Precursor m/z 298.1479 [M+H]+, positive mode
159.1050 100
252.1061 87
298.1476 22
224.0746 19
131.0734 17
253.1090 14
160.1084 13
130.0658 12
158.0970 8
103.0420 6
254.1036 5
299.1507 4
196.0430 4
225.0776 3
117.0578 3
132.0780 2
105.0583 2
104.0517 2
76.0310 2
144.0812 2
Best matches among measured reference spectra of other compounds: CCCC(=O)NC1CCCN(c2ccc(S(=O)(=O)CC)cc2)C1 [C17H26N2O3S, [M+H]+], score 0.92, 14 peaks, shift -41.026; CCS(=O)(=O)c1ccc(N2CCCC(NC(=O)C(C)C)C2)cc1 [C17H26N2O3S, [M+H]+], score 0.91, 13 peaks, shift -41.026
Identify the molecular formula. C15H23NO3S
Key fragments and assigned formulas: 252.1061 C13H18NO2S+; 224.0746 C11H14NO2S+; 159.1050 C11H13N+
Best-matching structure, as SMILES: CCOC1CCCN(c2ccc(S(=O)(=O)CC)cc2)C1
Which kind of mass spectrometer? Bruker timsTOF Pro 2
Energy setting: stepped 20/40/60 eV
Collision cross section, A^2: 174.4
